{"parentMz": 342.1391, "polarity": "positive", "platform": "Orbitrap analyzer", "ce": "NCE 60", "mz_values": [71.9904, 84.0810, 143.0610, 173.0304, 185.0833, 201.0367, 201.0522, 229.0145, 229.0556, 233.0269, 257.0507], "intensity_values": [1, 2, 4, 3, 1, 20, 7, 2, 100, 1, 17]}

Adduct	[M+H]+
Neutral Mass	341.1310
Formula	C17H19N5OS
Name	5-methyl-3-{[2-oxo-2-(1-piperidinyl)ethyl]sulfanyl}-5H-[1,2,4]triazino[5,6-b]indole
Smiles	Cn1c2ccccc2c2nnc(SCC(=O)N3CCCCC3)nc21
